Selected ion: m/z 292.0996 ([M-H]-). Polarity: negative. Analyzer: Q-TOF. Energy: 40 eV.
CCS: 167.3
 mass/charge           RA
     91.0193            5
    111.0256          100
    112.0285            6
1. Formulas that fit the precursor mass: C15H16FNO4 (+1.8 ppm), C9H20N5O2PS (-2.2 ppm), C11H15N7OS (+3.4 ppm), C8H19N7OS2 (-8.1 ppm), C12H16N5O2P (+9.3 ppm); 29 CHNOPSFCl formulas within 10 ppm
2. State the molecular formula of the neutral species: C15H16FNO4
3. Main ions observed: 111.0256 C6H4FO-; 91.0193 C6H3O-
4. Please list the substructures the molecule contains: carboxylic acid; amide; benzene ring; pyrrolidine; aryl fluoride
5. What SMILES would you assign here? O=C(O)C1(C(=O)N2CCC(Oc3ccc(F)cc3)C2)CC1
